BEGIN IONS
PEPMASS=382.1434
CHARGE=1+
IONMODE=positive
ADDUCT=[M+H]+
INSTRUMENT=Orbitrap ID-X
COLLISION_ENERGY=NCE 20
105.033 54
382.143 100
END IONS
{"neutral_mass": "381.1365", "precursor_ion": "C25H20NO3+", "fragments": "105.033 C7H5O+", "diagnostic_ions": "105.033 = benzoyl", "formula": "C25H19NO3", "rdbe": "17", "groups": "ester; benzene ring; pyridine", "smiles": "O=C(Oc1c(-c2ccccc2)c(=O)n2c3c(cccc13)CCC2)c1ccccc1"}
